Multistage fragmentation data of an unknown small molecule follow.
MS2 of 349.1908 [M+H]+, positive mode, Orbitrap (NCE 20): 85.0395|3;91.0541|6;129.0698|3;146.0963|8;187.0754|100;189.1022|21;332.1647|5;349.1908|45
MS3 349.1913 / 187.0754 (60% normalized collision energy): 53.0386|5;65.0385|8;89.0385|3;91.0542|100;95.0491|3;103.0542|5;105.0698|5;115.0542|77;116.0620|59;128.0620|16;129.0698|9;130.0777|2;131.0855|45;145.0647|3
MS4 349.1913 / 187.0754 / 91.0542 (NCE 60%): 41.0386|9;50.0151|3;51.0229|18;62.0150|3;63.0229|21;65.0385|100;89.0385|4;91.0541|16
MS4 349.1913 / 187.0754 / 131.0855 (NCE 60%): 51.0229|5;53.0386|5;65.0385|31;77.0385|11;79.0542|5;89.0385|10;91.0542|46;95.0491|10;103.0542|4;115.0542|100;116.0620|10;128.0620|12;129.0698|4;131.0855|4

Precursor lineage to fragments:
C22H25N2O2+, minus C10H14N2 gives C12H11O2+, minus C5H4O2 gives C7H7+
C22H25N2O2+, minus C10H14N2 gives C12H11O2+, minus C2O2 gives C10H11+
Elemental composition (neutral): C22H24N2O2
Top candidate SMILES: Cc1ccc(C)c2c(C)c(C(=O)N3CC(N)C(c4ccccc4)C3)oc12
